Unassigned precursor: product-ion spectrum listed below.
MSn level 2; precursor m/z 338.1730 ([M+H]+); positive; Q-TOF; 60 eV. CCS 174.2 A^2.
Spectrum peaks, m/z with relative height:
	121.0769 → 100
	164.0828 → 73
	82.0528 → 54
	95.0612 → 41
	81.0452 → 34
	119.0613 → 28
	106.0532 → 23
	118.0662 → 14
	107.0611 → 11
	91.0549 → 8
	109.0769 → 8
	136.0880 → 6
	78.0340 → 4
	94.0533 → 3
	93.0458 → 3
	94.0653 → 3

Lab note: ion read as [M+H]+, so M = 338.1730 - 1.0073 = 337.1657 Da.
Of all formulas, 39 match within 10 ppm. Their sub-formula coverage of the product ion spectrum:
C14H20FN7O2 -1.6 ppm, 100%
C17H19N7O +1.8 ppm, 99%
C15H24N5O2P -3.1 ppm, 99%
C16H24ClN5O -3.6 ppm, 99%
C16H23N3O5 +5.8 ppm, 99%
No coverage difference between C17H19N7O and C14H20FN7O2 was observed; formula = C17H19N7O (+1.8 ppm, RDBE 12).
Working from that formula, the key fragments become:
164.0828 C8H10N3O+, loss of C9H10N4
121.0769 C7H9N2+, loss of C10H11N5O
119.0613 C7H7N2+, loss of C10H13N5O
107.0611 C6H7N2+, loss of C11H13N5O
106.0532 C6H6N2+, loss of C11H14N5O
95.0612 C5H7N2+, loss of C12H13N5O
91.0549 C7H7+, loss of C10H13N7O
82.0528 C4H6N2+, loss of C13H14N5O
81.0452 C4H5N2+, loss of C13H15N5O
Answer: C17H19N7O, Cc1ccc(-c2nnn(CC(=O)NC3CCc4nccn4C3)n2)cc1
